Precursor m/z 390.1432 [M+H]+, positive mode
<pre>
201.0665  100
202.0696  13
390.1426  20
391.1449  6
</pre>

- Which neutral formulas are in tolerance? C20H18F3N3O2 (+2.1 ppm), C18H23F3NO3P (-2.2 ppm), C10H19F4N9OS (-2.6 ppm), C14H29ClNO7P (-2.8 ppm), C16H25FN3O3PS (+5.4 ppm); 117 CHNOPSFCl formulas within 10 ppm
- State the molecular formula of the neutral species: C20H18F3N3O2
- Assign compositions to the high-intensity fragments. 201.0665 C11H9N2O2+
- How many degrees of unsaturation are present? 12
- Functional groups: amide; benzene ring; pyrazole; trifluoromethyl
- Top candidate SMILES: Cc1ccc(-n2[nH]c(C(=O)NC(Cc3ccccc3)C(F)(F)F)cc2=O)cc1
- Compound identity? 1-(4-methylphenyl)-5-oxo-N-(1,1,1-trifluoro-3-phenylpropan-2-yl)-2,5-dihydro-1H-pyrazole-3-carboxamide
- Instrument: Bruker timsTOF Pro 2
- Collision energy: 20 eV
- Collision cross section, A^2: 192.8
